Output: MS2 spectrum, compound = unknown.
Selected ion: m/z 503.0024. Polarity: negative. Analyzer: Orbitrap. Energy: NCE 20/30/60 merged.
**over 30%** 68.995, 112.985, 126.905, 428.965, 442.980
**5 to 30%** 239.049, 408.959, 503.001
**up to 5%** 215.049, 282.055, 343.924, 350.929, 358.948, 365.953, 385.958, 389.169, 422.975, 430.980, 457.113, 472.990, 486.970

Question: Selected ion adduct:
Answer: [M-H]-
Question: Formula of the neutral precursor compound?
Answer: C17H15F2IN4O4
Question: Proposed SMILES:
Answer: Fc1cc(I)ccc1Nc1c(F)c(=O)n(C)c2ncn(CC(O)CO)c(=O)c12
